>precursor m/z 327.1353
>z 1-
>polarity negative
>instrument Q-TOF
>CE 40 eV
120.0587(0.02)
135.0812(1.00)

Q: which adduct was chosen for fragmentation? [M-H]-
Monoisotopic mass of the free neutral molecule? 328.1423
Provide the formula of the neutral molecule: C18H20N2O4
Enter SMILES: C(C)(C)c1ccccc1OCCNC(=O)c1ccc(C(=O)O)nc1
